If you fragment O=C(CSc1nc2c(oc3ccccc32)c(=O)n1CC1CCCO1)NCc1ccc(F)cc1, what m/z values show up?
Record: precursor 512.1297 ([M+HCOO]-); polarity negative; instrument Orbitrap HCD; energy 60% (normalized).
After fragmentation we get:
major, > 30 %: m/z 132.0448 [C8H6NO-],158.0240,285.0873
moderate, 5–30 %: m/z 44.9977,72.9748 [C2HOS-],102.0344 [C7H4N-],142.0291,174.0011,199.0505 [C11H7N2O2-],217.0070 [C10H5N2O2S-],301.0644 [C15H13N2O3S-],308.0834
